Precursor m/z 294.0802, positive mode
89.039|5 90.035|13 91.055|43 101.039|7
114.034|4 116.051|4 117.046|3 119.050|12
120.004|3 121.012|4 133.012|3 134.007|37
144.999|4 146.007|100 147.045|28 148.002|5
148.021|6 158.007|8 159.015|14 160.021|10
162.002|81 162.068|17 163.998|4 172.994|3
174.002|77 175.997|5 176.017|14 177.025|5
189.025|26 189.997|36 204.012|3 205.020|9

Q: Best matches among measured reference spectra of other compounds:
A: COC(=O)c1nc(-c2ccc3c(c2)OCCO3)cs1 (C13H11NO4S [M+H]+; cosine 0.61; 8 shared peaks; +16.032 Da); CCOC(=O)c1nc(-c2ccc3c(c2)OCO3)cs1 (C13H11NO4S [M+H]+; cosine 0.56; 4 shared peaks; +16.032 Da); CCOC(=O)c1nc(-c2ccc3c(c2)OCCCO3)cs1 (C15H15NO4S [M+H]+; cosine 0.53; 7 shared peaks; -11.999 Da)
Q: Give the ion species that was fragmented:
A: [M+H]+
Q: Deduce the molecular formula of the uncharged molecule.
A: C14H15NO4S
Q: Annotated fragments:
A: 189.025 C10H7NOS+; 176.017 C9H6NOS+; 174.002 C9H4NOS+; 159.015 C9H5NS+; 91.055 C7H7+
Q: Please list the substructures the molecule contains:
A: ester, methoxy, benzene ring, thiazole
Q: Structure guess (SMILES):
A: CCOC(=O)c1nc(-c2ccc(OC)c(OC)c2)cs1
Q: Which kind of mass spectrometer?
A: Bruker timsTOF Pro 2
Q: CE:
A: 60 eV
Q: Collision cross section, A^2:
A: 168.1
